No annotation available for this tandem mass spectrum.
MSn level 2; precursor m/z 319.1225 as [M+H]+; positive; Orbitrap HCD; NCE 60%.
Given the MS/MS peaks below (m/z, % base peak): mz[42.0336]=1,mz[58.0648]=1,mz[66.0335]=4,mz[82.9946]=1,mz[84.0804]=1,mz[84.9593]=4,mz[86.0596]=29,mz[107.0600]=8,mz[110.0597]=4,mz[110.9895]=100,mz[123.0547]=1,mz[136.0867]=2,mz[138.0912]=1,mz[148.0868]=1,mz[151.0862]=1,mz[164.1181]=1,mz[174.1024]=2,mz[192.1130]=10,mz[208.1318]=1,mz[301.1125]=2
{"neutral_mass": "318.1150", "fragments": "192.1130 C10H14N3O+; 110.9895 C5H3OS+; 107.0600 C6H7N2+; 86.0596 C4H8NO+; 66.0335 C4H4N+", "formula": "C15H18N4O2S", "rdbe": "9", "smiles": "Cc1cc(N2CCOCC2)nc(CNC(=O)c2cccs2)n1"}
